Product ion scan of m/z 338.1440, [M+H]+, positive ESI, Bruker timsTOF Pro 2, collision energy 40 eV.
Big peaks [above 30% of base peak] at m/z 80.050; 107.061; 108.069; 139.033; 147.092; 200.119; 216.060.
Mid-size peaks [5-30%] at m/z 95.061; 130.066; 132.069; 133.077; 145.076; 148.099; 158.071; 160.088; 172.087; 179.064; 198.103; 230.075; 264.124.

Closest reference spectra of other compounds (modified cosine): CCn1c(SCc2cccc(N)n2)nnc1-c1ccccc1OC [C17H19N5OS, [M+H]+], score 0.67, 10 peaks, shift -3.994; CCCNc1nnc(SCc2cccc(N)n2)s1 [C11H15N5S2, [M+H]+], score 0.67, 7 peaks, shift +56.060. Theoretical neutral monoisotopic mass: 337.1361. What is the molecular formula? C18H19N5S. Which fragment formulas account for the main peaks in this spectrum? 200.119 C12H14N3+; 139.033 C6H7N2S+; 108.069 C6H8N2+; 107.061 C6H7N2+; 80.050 C5H6N+. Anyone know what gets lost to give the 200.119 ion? C6H6N2S. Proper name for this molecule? 4-({[5-(2-methylphenyl)-4-(prop-2-en-1-yl)-4H-1,2,4-triazol-3-yl]sulfanyl}methyl)pyridin-2-amine. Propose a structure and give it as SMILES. C=CCn1c(SCc2ccnc(N)c2)nnc1-c1ccccc1C.
